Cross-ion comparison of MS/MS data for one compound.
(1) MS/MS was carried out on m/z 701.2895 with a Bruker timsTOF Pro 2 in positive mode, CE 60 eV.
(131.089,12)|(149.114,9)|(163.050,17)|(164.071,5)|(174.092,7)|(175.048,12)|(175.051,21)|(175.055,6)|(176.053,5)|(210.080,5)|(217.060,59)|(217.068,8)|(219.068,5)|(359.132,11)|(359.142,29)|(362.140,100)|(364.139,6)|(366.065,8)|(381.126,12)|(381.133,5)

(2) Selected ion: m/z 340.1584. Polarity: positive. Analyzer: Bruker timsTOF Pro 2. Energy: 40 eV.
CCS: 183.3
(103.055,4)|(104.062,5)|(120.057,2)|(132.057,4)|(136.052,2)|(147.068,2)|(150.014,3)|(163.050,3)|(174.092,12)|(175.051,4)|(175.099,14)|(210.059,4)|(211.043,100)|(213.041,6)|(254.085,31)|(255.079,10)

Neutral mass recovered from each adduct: 339.1501 from 701.2895 as [2M+Na]+, 339.1511 from 340.1584 as [M+H]+.
1. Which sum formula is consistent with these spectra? C17H25NO4S
2. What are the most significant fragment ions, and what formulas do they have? from the [2M+Na]+ precursor, 362.140 C17H25NNaO4S+
3. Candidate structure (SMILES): CCc1ccc(C(=O)N2CCOCC2(C)CC)cc1S(C)(=O)=O
